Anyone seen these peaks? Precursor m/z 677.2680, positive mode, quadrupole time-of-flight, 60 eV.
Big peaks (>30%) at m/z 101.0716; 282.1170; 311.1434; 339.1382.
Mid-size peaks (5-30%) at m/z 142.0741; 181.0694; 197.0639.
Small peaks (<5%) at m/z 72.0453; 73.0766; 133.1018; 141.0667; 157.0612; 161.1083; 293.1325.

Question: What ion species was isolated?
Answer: [2M+H]+
Question: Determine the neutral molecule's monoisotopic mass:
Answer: 338.1300
Question: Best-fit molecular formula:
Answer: C16H22N2O4S
Question: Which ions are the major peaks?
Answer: 282.1170 C14H20NO3S+; 197.0639 C10H13O2S+; 181.0694 C10H13OS+; 142.0741 C6H10N2O2+; 101.0716 C4H9N2O+
Question: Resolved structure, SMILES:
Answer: CC(C)(C)c1ccc(S(=O)(=O)CC(=O)N2CCNC(=O)C2)cc1
